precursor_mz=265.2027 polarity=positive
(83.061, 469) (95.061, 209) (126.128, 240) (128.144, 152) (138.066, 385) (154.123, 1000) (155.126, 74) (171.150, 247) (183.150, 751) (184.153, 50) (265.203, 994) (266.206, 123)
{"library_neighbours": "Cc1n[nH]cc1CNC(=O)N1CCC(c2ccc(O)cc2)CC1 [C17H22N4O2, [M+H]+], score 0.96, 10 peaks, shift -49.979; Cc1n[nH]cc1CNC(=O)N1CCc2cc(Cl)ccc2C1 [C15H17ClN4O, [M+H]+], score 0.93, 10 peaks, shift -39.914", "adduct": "[M+H]+", "candidate_formulas": "C14H24N4O (+1.6 ppm), C13H28O5 (+6.6 ppm), C7H21FN10 (+7.4 ppm); 6 CHNOPSFCl formulas within 10 ppm", "formula": "C14H24N4O", "fragments": "183.150 C10H19N2O+; 154.123 C9H16NO+; 83.061 C4H7N2+", "smiles": "Cc1n[nH]cc1CNC(=O)N1CCC(C(C)C)CC1", "instrument": "Bruker timsTOF Pro 2", "collision_energy": "20 eV", "ccs": "174.9"}
